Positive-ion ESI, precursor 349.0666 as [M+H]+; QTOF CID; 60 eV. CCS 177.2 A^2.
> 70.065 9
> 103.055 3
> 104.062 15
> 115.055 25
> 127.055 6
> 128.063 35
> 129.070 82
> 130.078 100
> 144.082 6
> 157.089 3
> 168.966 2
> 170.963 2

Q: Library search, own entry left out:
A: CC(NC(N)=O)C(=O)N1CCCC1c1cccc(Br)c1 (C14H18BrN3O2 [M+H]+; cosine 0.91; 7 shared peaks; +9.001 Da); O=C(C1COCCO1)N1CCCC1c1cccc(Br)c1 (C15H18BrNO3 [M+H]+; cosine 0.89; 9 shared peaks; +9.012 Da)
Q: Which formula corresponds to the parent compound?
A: C15H17BrN4O
Q: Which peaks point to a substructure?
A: 70.065 = pyrrolinium (proline/pyrrolidine immonium)
Q: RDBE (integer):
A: 9
Q: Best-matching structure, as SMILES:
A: CC(C(=O)N1CCCC1c1cccc(Br)c1)n1cncn1
